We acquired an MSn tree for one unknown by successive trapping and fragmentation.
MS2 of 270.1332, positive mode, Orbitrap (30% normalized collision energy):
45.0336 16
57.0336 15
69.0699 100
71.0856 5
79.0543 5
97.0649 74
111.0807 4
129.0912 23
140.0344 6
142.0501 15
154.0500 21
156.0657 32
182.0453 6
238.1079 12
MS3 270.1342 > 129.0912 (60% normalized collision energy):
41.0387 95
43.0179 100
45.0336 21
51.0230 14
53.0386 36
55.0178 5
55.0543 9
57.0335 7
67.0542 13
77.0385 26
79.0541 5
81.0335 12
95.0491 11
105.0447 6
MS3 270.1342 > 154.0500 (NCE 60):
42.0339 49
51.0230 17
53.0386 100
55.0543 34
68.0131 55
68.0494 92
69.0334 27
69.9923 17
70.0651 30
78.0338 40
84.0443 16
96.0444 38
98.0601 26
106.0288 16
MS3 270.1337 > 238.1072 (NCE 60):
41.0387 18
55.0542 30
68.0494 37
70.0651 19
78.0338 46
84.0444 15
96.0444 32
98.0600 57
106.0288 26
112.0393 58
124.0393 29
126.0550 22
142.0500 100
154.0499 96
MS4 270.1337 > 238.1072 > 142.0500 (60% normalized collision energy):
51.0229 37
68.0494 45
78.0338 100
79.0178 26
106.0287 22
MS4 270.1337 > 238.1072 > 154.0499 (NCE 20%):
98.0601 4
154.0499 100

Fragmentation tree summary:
C13H20NO5+ -(C6H7NO3)-> C7H13O2+
C13H20NO5+ -(C6H12O2)-> C7H8NO3+
C13H20NO5+ -(CH4O)-> C12H16NO4+ -(C6H8O)-> C6H8NO3+
C13H20NO5+ -(CH4O)-> C12H16NO4+ -(C5H8O)-> C7H8NO3+
- Give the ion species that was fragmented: [M+H]+
- State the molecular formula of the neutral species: C13H19NO5
- Which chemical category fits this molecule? Pyridines and derivatives / Hydropyridines
- Translate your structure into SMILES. COC(O)(CC(C)C)C1Oc2cc(C)[nH]c(=O)c2O1
